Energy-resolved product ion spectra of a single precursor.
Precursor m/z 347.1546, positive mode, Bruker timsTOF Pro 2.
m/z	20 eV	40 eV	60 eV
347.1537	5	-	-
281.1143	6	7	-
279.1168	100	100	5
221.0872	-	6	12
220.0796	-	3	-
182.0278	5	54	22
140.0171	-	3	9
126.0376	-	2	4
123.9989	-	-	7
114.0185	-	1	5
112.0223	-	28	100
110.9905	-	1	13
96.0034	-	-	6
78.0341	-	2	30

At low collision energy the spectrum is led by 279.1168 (C14H19N2O2S+); at high energy, 112.0223 (C5H6NS+) takes over.
adduct: [M+H]+
formula: C17H22N4O2S
smiles: CC(=O)NCc1ccc(C(=O)N2CCCCC2Cn2cccn2)s1
